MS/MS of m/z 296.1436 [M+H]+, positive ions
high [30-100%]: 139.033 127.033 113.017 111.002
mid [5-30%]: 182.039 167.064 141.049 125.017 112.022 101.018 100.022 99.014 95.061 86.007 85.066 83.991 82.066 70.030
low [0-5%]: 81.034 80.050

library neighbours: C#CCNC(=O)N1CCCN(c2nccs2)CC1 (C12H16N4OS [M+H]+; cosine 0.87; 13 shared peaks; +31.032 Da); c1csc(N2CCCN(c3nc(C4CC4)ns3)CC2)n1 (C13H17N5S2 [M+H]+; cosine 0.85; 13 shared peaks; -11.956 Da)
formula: C14H21N3O2S
name: 2-cyclopropyl-2-methoxy-1-[4-(1,3-thiazol-2-yl)-1,4-diazepan-1-yl]ethan-1-one
smiles: C1CN(C(=O)C(OC)C2CC2)CCN(c2nccs2)C1
instrument: Bruker timsTOF Pro 2
collision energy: 60 eV
ccs: 160.9
